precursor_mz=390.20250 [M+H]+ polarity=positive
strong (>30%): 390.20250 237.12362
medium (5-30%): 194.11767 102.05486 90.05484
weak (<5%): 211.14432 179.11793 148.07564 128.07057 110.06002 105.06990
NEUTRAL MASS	389.1951
FORMULA	C20H27N3O5
FRAGMENTS	237.12362 C12H17N2O3+, 211.14432 C11H19N2O2+, 194.11767 C11H16NO2+, 179.11793 C10H15N2O+, 148.07564 C9H10NO+, 102.05486 C4H8NO2+, 90.05484 C3H8NO2+
SMILES	COc1cccc(NC(=O)N2C3CCC2CC2(C3)CN(C)C(=O)CO2)c1OC
INSTRUMENT	Orbitrap ID-X
COLLISION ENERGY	20% (normalized)
